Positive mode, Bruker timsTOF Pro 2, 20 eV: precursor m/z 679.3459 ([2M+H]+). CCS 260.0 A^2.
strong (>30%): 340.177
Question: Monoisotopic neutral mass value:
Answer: 339.1695
Question: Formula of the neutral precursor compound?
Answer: C18H21N5O2
Question: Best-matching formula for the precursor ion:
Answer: C36H43N10O4+
